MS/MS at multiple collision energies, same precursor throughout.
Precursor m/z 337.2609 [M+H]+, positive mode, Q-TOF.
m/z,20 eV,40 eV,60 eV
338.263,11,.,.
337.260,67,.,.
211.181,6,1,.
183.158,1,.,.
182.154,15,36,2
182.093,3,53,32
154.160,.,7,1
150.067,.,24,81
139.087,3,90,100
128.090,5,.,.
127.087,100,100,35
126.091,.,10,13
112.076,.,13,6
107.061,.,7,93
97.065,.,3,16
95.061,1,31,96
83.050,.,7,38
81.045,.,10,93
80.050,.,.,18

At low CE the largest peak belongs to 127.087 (C6H11N2O+); by high CE, 139.087 (C7H11N2O+) is largest.
FRAGMENTS	182.154 C11H20NO+, 182.093 C8H12N3O2+, 150.067 C7H8N3O+, 139.087 C7H11N2O+, 127.087 C6H11N2O+, 126.091 C7H12NO+, 112.076 C6H10NO+, 107.061 C6H7N2+
FORMULA	C18H32N4O2
SMILES	n1(CCOC)cc(CNC(=O)N2CCC(C)(C)CC(C)(C)C2)cn1
